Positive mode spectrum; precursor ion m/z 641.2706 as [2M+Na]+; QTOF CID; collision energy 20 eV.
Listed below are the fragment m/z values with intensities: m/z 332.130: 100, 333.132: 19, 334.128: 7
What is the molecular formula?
C16H23NO3S
Which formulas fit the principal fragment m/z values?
332.130 C16H23NNaO3S+
Degrees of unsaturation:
6
